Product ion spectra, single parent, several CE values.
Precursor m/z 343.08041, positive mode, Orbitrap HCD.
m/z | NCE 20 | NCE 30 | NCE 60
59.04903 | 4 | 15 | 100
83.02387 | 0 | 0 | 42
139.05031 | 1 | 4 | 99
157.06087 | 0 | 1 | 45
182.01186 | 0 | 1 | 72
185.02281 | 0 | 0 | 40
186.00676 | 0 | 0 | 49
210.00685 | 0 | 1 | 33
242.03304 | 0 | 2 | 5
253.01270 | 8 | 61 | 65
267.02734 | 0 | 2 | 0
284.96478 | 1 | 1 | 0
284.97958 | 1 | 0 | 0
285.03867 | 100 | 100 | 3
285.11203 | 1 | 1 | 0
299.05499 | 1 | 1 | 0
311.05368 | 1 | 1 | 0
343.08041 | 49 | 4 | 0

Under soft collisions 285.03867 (C10H10ClN4O4+) leads; under hard collisions 59.04903 (C3H7O+) leads.
{"adduct": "[M+H]+", "fragments": "285.03867 C10H10ClN4O4+, 253.01270 C9H6ClN4O3+, 139.05031 C6H7N2O2+, 59.04903 C3H7O+", "formula": "C13H15ClN4O5", "smiles": "COCCOc1cnn(-c2nc(OC)cc(OC)n2)c(=O)c1Cl"}
